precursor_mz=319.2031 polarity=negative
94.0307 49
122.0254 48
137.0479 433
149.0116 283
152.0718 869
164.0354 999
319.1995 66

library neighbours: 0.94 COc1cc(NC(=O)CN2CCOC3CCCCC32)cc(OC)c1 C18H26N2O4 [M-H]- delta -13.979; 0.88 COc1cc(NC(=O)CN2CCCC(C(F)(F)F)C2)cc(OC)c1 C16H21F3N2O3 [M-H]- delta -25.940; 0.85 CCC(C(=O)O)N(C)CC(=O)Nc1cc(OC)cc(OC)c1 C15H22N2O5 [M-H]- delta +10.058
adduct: [M-H]-
candidate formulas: C18H28N2O3 (+1.2 ppm), C16H33O4P (-4.0 ppm), C17H33ClO3 (-4.5 ppm), C16H25FN6 (-6.5 ppm), C14H24N8O (+9.6 ppm); 15 CHNOPSFCl formulas within 10 ppm
formula: C18H28N2O3
smiles: COc1cc(NC(=O)CNC2CCC(C)C(C)C2)cc(OC)c1
name: N-(3,5-dimethoxyphenyl)-2-[(3,4-dimethylcyclohexyl)amino]acetamide
instrument: Bruker timsTOF Pro 2
collision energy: 40 eV
ccs: 188.9
